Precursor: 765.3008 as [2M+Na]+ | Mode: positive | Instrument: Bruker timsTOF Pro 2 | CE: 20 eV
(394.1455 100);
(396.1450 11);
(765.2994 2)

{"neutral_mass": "371.1555", "formula": "C21H25NO3S"}
